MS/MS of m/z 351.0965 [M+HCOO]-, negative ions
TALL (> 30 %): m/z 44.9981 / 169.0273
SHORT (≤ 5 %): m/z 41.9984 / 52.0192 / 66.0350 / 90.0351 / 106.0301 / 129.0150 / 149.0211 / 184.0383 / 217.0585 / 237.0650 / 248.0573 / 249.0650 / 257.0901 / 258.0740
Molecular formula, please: C16H13F3N2O
What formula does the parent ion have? C17H14F3N2O3-
MS2 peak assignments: 257.0901 C15H11F2N2-; 169.0273 C9H4F3-; 149.0211 C9H3F2-
Marker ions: 41.9984 = cyanate
Compound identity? 2-(1-cyanocyclopropyl)-N-{3-[4-(trifluoromethyl)phenyl]prop-2-yn-1-yl}acetamide
Structure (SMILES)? N#CC1(CC(=O)NCC#Cc2ccc(C(F)(F)F)cc2)CC1
Which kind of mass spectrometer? Orbitrap ID-X
Which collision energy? NCE 60%
